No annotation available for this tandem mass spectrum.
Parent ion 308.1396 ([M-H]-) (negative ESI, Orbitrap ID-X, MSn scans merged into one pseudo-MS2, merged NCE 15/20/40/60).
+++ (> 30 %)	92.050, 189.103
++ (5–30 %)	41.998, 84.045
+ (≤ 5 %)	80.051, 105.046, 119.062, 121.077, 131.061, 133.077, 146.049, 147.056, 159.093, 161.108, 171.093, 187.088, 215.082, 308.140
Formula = C18H19N3O2
Smiles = Cc1ccc(NC(=O)Nc2ccccc2)cc1N1CCCC1=O
